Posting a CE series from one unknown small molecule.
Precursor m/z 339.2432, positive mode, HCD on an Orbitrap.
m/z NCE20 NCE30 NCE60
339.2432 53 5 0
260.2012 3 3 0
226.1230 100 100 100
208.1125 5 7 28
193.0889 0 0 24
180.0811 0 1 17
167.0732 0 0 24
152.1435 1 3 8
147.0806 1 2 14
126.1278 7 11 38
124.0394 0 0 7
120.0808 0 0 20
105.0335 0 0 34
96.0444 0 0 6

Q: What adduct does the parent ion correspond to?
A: [M+H]+
Q: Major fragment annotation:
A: 226.1230 C15H16NO+; 208.1125 C15H14N+; 193.0889 C14H11N+; 180.0811 C13H10N+; 167.0732 C12H9N+; 147.0806 C10H11O+; 126.1278 C8H16N+; 120.0808 C8H10N+
Q: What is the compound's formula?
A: C22H30N2O
Q: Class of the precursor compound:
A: Benzenoids > Benzene and substituted derivatives > Phenylbutylamines
Q: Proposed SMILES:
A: CC1CCCC(C)N1CCCC(O)(c1ccccc1)c1ccccn1
Q: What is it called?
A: Pirmenol
